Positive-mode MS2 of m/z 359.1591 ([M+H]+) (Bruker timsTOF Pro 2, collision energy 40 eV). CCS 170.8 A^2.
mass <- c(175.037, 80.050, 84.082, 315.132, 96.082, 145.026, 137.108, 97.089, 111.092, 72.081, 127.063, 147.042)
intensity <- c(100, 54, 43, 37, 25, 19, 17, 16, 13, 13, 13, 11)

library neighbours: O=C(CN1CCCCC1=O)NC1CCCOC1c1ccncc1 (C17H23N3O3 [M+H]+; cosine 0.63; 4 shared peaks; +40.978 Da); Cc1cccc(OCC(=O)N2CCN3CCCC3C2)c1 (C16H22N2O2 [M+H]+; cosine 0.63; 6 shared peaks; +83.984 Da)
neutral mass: 358.1504
candidate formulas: C20H23FN2OS (+0.9 ppm), C17H21F3N2O3 (+3.9 ppm), C15H18N8O3 (+4.6 ppm), C22H21F3O (-7.3 ppm), C17H27O6P (-7.5 ppm); 74 CHNOPSFCl formulas within 10 ppm
formula: C17H21F3N2O3
groups: amide, alcohol, tertiary amine, benzene ring, pyrrolidine, trifluoromethyl
smiles: O=C(COc1cccc(C(F)(F)F)c1)N1CC(O)C(N2CCCC2)C1
